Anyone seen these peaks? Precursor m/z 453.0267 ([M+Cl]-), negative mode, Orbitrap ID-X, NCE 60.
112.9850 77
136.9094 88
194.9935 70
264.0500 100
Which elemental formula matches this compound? C17H15Cl2F3N4O. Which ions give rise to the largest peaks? 194.9935 C6H3ClF3N2-. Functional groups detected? urea, benzene ring, pyridine, piperazine, trifluoromethyl, aryl chloride. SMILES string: O=C(Nc1cccc(Cl)c1)N1CCN(c2ncc(C(F)(F)F)cc2Cl)CC1. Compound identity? 4-[3-CHLORO-5-(TRIFLUOROMETHYL)PYRIDIN-2-YL]-N-(3-CHLOROPHENYL)PIPERAZINE-1-CARBOXAMIDE.
